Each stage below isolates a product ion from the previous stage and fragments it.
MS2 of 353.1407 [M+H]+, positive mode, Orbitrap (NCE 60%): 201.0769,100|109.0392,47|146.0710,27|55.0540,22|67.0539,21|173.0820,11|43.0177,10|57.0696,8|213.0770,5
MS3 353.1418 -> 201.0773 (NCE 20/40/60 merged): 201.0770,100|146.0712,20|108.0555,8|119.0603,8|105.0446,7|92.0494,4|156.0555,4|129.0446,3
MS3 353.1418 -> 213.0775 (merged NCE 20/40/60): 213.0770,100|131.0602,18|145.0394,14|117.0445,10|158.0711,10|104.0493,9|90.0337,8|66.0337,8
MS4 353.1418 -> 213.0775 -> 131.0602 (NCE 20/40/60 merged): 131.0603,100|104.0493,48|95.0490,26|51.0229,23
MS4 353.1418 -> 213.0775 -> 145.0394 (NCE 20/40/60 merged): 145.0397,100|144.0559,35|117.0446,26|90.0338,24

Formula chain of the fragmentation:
C16H19F2N4O3+ -(C6H10F2O2)-> C10H9N4O+
C16H19F2N4O3+ -(C5H10F2O2)-> C11H9N4O+ -(C3H2N2O)-> C8H7N2+
C16H19F2N4O3+ -(C5H10F2O2)-> C11H9N4O+ -(C3H4N2)-> C8H5N2O+
FORMULA	C16H18F2N4O3
SMILES	Cc1c(C(=O)Nc2ccc(OC(F)F)nc2)cnn1C1CCOCC1
NAME	N-[6-(difluoromethoxy)pyridin-3-yl]-5-methyl-1-(oxan-4-yl)-1H-pyrazole-4-carboxamide
